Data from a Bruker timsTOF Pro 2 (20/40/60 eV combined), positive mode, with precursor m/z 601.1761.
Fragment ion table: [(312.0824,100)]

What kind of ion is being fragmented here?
[2M+Na]+
Neutral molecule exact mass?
289.0926
Candidate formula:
C13H14F3NO3
